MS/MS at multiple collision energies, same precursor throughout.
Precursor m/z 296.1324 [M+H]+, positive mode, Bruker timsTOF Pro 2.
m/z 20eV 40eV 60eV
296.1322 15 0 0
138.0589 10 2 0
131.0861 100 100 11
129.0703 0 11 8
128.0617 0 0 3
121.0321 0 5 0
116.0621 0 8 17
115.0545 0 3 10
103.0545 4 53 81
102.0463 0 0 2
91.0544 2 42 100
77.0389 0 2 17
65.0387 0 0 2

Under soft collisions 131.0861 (C10H11+) leads; under hard collisions 91.0544 (C7H7+) leads.
Which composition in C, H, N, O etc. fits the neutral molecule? C15H21NO3S
Canonical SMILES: CS(=O)(=O)CCCNC(=O)C1(c2ccccc2)CCC1
Name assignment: N-(3-methanesulfonylpropyl)-1-phenylcyclobutane-1-carboxamide
